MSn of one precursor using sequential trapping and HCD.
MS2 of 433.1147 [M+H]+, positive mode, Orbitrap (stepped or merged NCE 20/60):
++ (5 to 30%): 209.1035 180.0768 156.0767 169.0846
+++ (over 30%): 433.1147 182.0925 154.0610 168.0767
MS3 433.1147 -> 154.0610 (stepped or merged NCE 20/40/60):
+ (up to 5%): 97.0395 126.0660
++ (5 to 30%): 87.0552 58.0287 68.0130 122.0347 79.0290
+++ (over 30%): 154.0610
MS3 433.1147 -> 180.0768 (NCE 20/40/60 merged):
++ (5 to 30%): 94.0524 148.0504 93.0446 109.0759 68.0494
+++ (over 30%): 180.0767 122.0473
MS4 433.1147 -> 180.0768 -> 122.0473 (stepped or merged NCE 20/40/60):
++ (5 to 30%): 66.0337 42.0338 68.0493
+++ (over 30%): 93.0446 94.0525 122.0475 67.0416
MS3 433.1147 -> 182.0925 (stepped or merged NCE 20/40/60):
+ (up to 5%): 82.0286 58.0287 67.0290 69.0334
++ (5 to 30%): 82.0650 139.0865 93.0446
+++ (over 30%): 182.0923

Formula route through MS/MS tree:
C17H20F3N4O4S+ -(C11H12F3NO2S)-> C6H8N3O2+
C17H20F3N4O4S+ -(C9H10F3NO2S)-> C8H10N3O2+ -(C2H4NO)-> C6H6N2O+
C17H20F3N4O4S+ -(C9H8F3NO2S)-> C8H12N3O2+
Formula: C17H19F3N4O4S
Smiles: COc1cc(N2CCN(S(=O)(=O)c3ccc(C(F)(F)F)cc3)CC2)nc(OC)n1
